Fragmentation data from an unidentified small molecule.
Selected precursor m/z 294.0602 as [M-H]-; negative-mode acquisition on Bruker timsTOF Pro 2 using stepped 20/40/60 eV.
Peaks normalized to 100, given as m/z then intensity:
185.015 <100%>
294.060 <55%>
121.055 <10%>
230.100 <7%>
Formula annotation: C14H14FNO3S
Q: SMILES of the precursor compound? Cn1ccc(CS(=O)(=O)Cc2ccc(F)cc2)cc1=O
